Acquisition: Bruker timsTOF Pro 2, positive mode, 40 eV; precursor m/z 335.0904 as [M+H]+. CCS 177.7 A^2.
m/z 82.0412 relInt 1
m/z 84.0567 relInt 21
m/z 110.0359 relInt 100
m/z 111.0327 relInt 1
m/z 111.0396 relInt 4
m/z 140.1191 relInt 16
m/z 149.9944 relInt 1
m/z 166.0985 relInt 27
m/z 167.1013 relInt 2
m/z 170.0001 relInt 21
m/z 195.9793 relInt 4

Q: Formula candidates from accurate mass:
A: C11H13F3N6OS (+2.3 ppm), C18H19FOS2 (-9.0 ppm), C10H21ClF2N4S2 (-9.9 ppm); 97 CHNOPSFCl formulas within 10 ppm
Q: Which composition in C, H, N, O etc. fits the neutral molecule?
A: C11H13F3N6OS
Q: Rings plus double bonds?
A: 7
Q: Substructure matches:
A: urea; pyrazole; trifluoromethyl
Q: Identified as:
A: 3-[1-(2-methylpropyl)-1H-pyrazol-4-yl]-1-[5-(trifluoromethyl)-1,3,4-thiadiazol-2-yl]urea
Q: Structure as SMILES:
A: CC(C)Cn1cc(NC(=O)Nc2nnc(C(F)(F)F)s2)cn1
